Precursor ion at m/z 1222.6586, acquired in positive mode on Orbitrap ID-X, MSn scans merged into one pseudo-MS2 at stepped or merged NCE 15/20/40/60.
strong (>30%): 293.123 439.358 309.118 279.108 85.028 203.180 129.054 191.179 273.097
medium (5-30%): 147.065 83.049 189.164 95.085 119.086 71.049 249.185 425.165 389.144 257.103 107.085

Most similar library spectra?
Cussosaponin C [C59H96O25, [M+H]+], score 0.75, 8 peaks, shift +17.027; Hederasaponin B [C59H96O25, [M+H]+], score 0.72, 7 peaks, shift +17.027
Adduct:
[M+NH4]+
Give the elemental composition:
C59H96O25
Which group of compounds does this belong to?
Lipids and lipid-like molecules > Prenol lipids > Terpene glycosides
Best-matching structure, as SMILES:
O1CC(O)C(O)C(OC2OC(CO)C(O)C(O)C2OC2OC(C)C(O)C(O)C2O)C1OC1CCC2(C)C(CCC3(C)C2CC=C2C4CC(C)(C)CCC4(C(=O)OC4OC(CO)C(OC5OC(C)C(O)C(O)C5O)C(O)C4O)CCC23C)C1(C)C
